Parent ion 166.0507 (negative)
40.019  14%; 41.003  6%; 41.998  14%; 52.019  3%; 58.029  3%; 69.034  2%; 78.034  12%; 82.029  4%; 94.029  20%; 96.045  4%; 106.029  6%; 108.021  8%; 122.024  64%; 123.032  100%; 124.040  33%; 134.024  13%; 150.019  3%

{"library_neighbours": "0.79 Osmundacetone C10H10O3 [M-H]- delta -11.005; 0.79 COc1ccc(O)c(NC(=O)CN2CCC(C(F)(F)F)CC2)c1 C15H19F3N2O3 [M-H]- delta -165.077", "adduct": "[M-H]-", "neutral_mass": "167.0582", "candidate_formulas": "C6H11F2NS (-0.3 ppm), C8H9NO3 (-1.6 ppm)", "formula": "C8H9NO3", "precursor_ion": "C8H8NO3-", "smiles": "CC(=O)Nc1ccc(O)c(O)c1", "name": "3-Hydroxyacetaminophen", "instrument": "Orbitrap ID-X", "collision_energy": "NCE 60"}
